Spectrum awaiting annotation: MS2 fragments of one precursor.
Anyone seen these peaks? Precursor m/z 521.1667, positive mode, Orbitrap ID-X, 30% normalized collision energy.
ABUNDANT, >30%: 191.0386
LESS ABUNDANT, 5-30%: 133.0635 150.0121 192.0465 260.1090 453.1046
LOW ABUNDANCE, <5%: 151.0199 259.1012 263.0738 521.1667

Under [M+H]+, neutral M equals 521.1667 - 1.0073 = 520.1594 Da.
Of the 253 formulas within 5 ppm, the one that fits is C27H28N4O3S2 (-1.7 ppm, RDBE 16).
Observed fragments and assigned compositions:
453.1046 C22H21N4O3S2+, loss of C5H8
259.1012 C13H15N4S+, loss of C14H14O3S
192.0465 C8H8N4S+, loss of C19H21O3S
191.0386 C8H7N4S+, loss of C19H22O3S
Interpreted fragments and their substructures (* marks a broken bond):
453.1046 *Sc1nnc(COc2ccc(-c3ccc(S(C)(=O)=O)cc3)c(C)c2)n1-c1cccnc1
259.1012 *Cc1nnc(SC2CCCC2)n1-c1cccnc1
192.0465 *Cc1nnc(S*)n1-c1cccnc1
191.0386 *Cc1nnc(S*)n1-c1cccnc1
Output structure Cc1cc(OCc2nnc(SC3CCCC3)n2-c2cccnc2)ccc1-c1ccc(S(C)(=O)=O)cc1, formula C27H28N4O3S2.
